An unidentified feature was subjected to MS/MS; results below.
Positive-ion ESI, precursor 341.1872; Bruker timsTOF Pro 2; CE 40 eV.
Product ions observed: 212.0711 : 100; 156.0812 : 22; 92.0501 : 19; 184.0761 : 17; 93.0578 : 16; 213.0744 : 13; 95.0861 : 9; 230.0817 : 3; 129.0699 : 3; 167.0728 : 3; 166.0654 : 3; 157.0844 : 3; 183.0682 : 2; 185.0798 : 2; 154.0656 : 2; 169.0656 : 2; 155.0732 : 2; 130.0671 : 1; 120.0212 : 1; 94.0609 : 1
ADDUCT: [M+H]+
NEUTRAL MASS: 340.1787
PRECURSOR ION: C20H25N2O3+
FRAGMENTS: 212.0711 C13H10NO2+; 184.0761 C12H10NO+; 156.0812 C11H10N+; 93.0578 C6H7N+; 92.0501 C6H6N+
FORMULA: C20H24N2O3
RDBE: 10
GROUPS: amide, alcohol, benzene ring, pyridine
SMILES: O=C(NC1CCCCC1CO)c1cccc(OCc2cccnc2)c1
